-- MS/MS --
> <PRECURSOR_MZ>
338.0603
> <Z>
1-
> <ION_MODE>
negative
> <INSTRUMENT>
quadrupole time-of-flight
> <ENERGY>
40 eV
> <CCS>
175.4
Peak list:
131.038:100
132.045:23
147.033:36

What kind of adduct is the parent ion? [M-H]-. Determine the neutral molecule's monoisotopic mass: 339.0678. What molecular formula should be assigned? C17H13N3O3S. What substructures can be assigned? lactam, aniline nitrogen, sulfonamide, benzene ring, pyridine. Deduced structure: O=C1Cc2cc(S(=O)(=O)Nc3cccc4cccnc34)ccc2N1.
